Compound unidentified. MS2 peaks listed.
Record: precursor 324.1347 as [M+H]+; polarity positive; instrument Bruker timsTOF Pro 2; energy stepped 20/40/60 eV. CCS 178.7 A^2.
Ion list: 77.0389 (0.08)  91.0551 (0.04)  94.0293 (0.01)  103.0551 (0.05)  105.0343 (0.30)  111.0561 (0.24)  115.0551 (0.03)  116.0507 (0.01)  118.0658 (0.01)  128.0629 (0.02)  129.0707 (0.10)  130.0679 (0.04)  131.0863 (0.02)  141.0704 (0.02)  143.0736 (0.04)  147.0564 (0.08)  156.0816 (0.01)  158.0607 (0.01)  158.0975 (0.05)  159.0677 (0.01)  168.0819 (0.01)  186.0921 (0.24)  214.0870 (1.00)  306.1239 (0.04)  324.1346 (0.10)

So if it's [M+H]+, the molecule itself is 324.1347 - 1.0073 = 323.1274 Da.
Entry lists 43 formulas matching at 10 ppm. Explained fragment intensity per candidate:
C11H17N9OS -0.8 ppm, 98%
C18H17N3O3 +1.3 ppm, 98%
C15H18FN3O4 -2.2 ppm, 99%
C11H14FN9O2 +6.1 ppm, 100%
C16H16F3N3O +8.9 ppm, 100%
Tied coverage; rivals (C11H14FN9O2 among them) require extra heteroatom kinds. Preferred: C18H17N3O3, +1.3 ppm, RDBE 12.
Main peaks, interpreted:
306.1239 C18H16N3O2+, loss of water (H2O)
214.0870 C13H12NO2+, loss of C5H6N2O
186.0921 C12H12NO+, loss of C6H6N2O2
158.0975 C11H12N+, loss of C7H6N2O3
147.0564 C8H7N2O+, loss of C10H11NO2
143.0736 C10H9N+, loss of C8H9N2O3
130.0679 C9H8N+, loss of C9H10N2O3
111.0561 C5H7N2O+, loss of C13H11NO2
77.0389 C6H5+, loss of C12H13N3O3; phenyl
Observed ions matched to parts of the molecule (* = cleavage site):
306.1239 *c1ccncc1NC(=O)CCCc1ncc(-c2ccccc2)o1
214.0870 *C(=O)CCCc1ncc(-c2ccccc2)o1
186.0921 *CCCc1ncc(-c2ccccc2)o1
147.0564 *CCC(=O)Nc1cnccc1*
Result: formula C18H17N3O3, SMILES c1(NC(=O)CCCc2ncc(-c3ccccc3)o2)cnccc1O
